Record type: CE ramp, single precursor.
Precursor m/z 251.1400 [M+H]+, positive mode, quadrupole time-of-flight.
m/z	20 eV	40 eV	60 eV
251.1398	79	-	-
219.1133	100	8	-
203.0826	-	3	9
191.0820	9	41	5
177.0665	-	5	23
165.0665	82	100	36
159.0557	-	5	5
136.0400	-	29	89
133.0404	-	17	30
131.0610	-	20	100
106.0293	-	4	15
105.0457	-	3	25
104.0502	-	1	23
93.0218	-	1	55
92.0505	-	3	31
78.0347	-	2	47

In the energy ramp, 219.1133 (C12H15N2O2+) starts as the base peak and 131.0610 (C8H7N2+) ends as it.
Q: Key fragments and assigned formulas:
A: 219.1133 C12H15N2O2+; 191.0820 C10H11N2O2+; 177.0665 C9H9N2O2+; 165.0665 C8H9N2O2+; 136.0400 C7H6NO2+; 133.0404 C7H5N2O+; 131.0610 C8H7N2+; 106.0293 C6H4NO+
Q: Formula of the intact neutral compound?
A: C13H18N2O3
Q: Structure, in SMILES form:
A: c1cc(C(=O)OC)cnc1N1CCC(OC)CC1
Q: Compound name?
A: methyl 6-(4-methoxypiperidin-1-yl)pyridine-3-carboxylate
